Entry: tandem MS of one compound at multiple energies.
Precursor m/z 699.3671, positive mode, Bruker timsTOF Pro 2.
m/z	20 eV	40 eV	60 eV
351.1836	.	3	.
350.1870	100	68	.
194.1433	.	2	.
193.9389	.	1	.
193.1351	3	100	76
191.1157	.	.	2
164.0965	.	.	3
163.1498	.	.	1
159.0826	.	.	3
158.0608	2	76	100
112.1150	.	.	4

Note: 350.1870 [C21H24N3O2+] is the top peak at low CE, replaced by 158.0608 [C10H8NO+] once the energy is high.
Adduct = [2M+H]+
Fragments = 350.1870 C21H24N3O2+, 193.1351 C11H17N2O+, 158.0608 C10H8NO+
Formula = C21H23N3O2
Smiles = COc1ccccc1N1CCN(C(=O)c2c(C)[nH]c3ccccc23)CC1
Name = 3-[4-(2-methoxyphenyl)piperazine-1-carbonyl]-2-methyl-1H-indole
